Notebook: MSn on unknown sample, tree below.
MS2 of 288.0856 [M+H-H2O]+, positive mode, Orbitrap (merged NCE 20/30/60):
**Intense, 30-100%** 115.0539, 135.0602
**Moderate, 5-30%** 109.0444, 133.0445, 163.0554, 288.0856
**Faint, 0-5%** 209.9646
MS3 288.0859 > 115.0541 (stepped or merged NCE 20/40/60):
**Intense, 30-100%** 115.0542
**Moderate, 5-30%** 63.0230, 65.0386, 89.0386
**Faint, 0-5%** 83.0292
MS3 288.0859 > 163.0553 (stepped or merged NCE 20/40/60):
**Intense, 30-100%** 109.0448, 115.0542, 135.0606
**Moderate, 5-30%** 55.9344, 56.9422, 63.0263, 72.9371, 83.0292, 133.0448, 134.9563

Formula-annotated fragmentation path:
C16H15FNOS+ -(C7H8FNOS)-> C9H7+
C16H15FNOS+ -(C6H7NS)-> C10H8FO+
Q: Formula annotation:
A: C16H16FNO2S
Q: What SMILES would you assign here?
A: O=C(NCC(O)c1cccs1)C1(c2ccc(F)cc2)CC1
